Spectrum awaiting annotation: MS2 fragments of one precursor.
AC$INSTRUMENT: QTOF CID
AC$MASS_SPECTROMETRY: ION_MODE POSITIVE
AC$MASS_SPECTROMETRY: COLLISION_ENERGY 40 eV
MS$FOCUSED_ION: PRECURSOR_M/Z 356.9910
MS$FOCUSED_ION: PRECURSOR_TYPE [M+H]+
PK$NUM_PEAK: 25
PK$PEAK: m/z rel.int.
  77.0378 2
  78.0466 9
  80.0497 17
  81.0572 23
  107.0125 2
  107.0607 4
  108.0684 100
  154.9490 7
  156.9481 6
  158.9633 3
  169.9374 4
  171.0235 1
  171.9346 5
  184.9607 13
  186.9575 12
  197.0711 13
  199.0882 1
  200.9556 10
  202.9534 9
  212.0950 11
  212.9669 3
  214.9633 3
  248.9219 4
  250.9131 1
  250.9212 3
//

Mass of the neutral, [M+H]+ basis: 356.9910 - 1.0073 = 355.9837 Da
Elemental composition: C13H13BrN2O3S, +2.0 ppm, RDBE 8.
Identify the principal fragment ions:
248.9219 C7H6BrO3S+, loss of C6H8N2
184.9607 C7H6BrO+, loss of C6H8N2O2S
169.9374 C6H3BrO+, loss of C7H11N2O2S
154.9490 C6H4Br+, loss of C7H10N2O3S
108.0684 C6H8N2+, loss of C7H6BrO3S
107.0607 C6H7N2+, loss of C7H7BrO3S
80.0497 C5H6N+, loss of C8H8BrNO3S
78.0466 C6H6+, loss of C7H8BrN2O3S
Best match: S(=O)(=O)(Nc1cccc(C)n1)c1ccc(Br)c(OC)c1 [C13H13BrN2O3S]
